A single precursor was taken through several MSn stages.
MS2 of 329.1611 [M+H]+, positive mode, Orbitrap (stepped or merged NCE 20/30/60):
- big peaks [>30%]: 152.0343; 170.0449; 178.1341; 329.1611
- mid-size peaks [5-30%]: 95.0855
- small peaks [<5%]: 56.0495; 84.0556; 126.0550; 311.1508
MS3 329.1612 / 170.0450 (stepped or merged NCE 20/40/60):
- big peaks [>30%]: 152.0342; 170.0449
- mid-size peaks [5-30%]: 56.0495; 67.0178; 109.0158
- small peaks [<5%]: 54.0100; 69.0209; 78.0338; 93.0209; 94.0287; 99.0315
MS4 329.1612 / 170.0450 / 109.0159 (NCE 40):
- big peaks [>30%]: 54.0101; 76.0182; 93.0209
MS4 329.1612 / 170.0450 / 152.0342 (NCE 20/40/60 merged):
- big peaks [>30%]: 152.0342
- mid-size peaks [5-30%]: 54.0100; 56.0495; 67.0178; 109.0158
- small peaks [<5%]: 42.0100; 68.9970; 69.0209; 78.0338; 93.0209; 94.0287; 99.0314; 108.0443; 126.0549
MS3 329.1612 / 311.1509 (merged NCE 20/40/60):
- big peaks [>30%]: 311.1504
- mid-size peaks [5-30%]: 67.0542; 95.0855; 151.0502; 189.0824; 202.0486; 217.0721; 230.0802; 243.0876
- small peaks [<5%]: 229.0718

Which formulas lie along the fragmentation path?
C17H21N4O3+, minus H2O gives C17H19N4O2+
Assigned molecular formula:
C17H20N4O3
Translate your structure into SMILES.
COc1cc[nH]c(=O)c1C(=O)Nc1cc(C2CC3CCC2C3)[nH]n1
Identify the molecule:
N-(5-{bicyclo[2.2.1]heptan-2-yl}-1H-pyrazol-3-yl)-4-methoxy-2-oxo-1,2-dihydropyridine-3-carboxamide
